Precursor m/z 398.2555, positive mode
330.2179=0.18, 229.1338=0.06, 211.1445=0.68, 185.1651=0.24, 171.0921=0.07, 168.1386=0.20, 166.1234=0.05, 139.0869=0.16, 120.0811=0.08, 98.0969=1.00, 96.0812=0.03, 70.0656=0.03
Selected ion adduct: [M+H]+
Possible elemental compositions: C22H31N5O2 (+1.1 ppm), C17H34F3N5S (-1.2 ppm), C16H36ClN5O4 (+6.6 ppm); 34 CHNOPSFCl formulas within 10 ppm
Which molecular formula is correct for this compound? C22H31N5O2
The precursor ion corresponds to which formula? C22H32N5O2+
Give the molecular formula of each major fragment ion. 330.2179 C19H28N3O2+; 211.1445 C11H19N2O2+; 185.1651 C10H21N2O+; 171.0921 C11H11N2+; 168.1386 C10H18NO+; 139.0869 C7H11N2O+; 120.0811 C8H10N+; 98.0969 C6H12N+
Candidate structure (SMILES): O=C(NCc1ccc(Cn2cccn2)cc1)NC1CCN(CC2CCOC2)CC1
Instrument: Bruker timsTOF Pro 2
CE: 40 eV
Collision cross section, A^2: 190.0
